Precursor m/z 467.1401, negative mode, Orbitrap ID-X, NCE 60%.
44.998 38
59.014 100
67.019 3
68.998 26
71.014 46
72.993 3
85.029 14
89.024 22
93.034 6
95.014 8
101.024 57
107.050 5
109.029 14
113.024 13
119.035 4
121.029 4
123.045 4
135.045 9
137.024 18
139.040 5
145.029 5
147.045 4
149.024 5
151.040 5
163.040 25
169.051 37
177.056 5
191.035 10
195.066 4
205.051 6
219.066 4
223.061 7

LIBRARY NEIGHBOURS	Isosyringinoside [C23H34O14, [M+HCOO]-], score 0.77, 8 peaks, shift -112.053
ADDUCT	[M+HCOO]-
FORMULA	C17H26O12
CLASS	Prenol lipids / Terpene glycosides
NP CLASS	Terpenoids / Monoterpenoids
NAME	Lamiide
SMILES	COC(=O)C1=COC(OC2OC(CO)C(O)C(O)C2O)C2C1(O)CC(O)C2(C)O
